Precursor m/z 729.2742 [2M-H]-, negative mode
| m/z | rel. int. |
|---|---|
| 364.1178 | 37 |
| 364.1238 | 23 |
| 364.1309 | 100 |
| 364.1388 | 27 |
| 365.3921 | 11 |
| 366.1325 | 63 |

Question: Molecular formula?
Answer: C17H23N3O4S
Question: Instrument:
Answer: Bruker timsTOF Pro 2
Question: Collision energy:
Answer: 20 eV
Question: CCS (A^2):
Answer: 264.6
